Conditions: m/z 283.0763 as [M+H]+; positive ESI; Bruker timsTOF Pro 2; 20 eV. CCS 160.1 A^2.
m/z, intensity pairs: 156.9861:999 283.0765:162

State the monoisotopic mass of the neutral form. 282.0684. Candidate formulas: C8H13F2N4O3P (-1.1 ppm), C12H12ClFN4O (+2.3 ppm), C14H12F2O4 (-4.8 ppm), C9H15F5O2S (-8.0 ppm), C7H15ClN6O2S (+8.7 ppm); 44 CHNOPSFCl formulas within 10 ppm. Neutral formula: C12H12ClFN4O. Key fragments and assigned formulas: 156.9861 C7H3ClFO+. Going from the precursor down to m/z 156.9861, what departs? C5H10N4. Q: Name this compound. 2-chloro-6-fluoro-N-[5-(propan-2-yl)-4H-1,2,4-triazol-3-yl]benzamide. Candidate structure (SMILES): CC(C)c1nnc(NC(=O)c2c(F)cccc2Cl)[nH]1.
